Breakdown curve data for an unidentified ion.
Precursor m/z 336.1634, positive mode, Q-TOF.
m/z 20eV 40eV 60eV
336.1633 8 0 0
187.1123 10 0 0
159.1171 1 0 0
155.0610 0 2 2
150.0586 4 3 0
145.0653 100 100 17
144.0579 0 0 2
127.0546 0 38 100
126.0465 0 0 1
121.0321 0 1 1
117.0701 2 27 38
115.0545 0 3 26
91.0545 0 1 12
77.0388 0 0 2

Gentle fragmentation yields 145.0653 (C10H9O+) as the main ion, while stronger fragmentation makes 127.0546 (C10H7+) the main ion.
Question: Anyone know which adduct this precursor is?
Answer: [M+H]+
Question: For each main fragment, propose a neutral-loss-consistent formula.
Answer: 187.1123 C13H15O+, 145.0653 C10H9O+, 127.0546 C10H7+, 117.0701 C9H9+, 115.0545 C9H7+, 91.0545 C7H7+
Question: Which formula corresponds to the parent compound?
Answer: C18H25NO3S
Question: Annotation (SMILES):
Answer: CC(C)c1ccc(C2CC2C(=O)N2CCCS(=O)(=O)CC2)cc1
Question: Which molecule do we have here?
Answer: 4-{2-[4-(propan-2-yl)phenyl]cyclopropanecarbonyl}-1lambda6,4-thiazepane-1,1-dione
